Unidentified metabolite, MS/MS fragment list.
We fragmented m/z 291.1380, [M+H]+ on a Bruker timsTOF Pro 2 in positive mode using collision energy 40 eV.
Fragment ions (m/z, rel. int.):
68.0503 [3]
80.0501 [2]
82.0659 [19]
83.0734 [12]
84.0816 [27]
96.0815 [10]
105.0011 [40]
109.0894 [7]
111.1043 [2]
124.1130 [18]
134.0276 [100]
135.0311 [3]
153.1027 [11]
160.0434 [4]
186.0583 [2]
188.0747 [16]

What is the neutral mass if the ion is [M+H]+? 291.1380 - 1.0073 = 290.1307 Da.
The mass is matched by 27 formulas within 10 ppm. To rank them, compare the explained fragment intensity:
C12H22N2O4S +2.4 ppm, 99%
C13H15FN6O +5.5 ppm, 85%
C10H16F2N6O2 +1.5 ppm, 83%
C11H20FN4O2P -0.2 ppm, 47%
m/z 105.0011 is explained by C12H22N2O4S as C3H5O2S+; no subformula of C13H15FN6O matches it.
The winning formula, C12H22N2O4S, shows a +2.4 ppm deviation and RDBE 3.
Subformula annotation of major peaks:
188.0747 C8H14NO2S+, loss of C4H9NO2
153.1027 C8H13N2O+, loss of C4H10O3S
134.0276 C4H8NO2S+, loss of C8H15NO2
124.1130 C8H14N+, loss of C4H9NO4S
105.0011 C3H5O2S+, loss of C9H18N2O2
96.0815 C6H10N+, loss of C6H13NO4S
84.0816 C5H10N+, loss of C7H13NO4S; tetrahydropyridinium (piperidine type)
83.0734 C5H9N+, loss of C7H14NO4S
82.0659 C5H8N+, loss of C7H15NO4S
Top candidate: N-[1-(cyclopropanesulfonyl)piperidin-4-yl]-2-methoxypropanamide, C12H22N2O4S, SMILES COC(C)C(=O)NC1CCN(S(=O)(=O)C2CC2)CC1
